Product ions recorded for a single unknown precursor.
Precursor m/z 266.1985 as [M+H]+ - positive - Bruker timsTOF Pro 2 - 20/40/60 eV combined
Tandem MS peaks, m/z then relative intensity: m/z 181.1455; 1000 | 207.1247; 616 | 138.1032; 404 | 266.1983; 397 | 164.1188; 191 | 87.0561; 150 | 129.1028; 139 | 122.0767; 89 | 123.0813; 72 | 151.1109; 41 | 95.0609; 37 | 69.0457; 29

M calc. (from [M+H]+): 266.1985 - 1.0073 = 265.1912 Da
How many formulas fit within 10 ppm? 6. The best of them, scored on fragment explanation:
C11H28N3O2P -2.6 ppm, 69%
C13H23N5O +3.6 ppm, 97%
C12H27NO5 +8.7 ppm, 22%
Selected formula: C13H23N5O (error +3.6 ppm, RDBE 5).
Fragment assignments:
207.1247 C10H15N4O+, loss of C3H9N
181.1455 C9H17N4+, loss of C4H7NO
164.1188 C9H14N3+, loss of C4H10N2O
138.1032 C7H12N3+, loss of C6H12N2O
129.1028 C6H13N2O+, loss of C7H11N3
95.0609 C5H7N2+, loss of C8H17N3O
87.0561 C3H7N2O+, loss of C10H17N3
Substructure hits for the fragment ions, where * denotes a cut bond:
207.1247 *C(=O)NCCNc1ccnc(C(C)C)n1
181.1455 *NCCNc1ccnc(C(C)C)n1
164.1188 *CCNc1ccnc(C(C)C)n1
138.1032 *Nc1ccnc(C(C)C)n1
Spectrum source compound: c1cnc(C(C)C)nc1NCCNC(=O)NC(C)C, C13H23N5O.
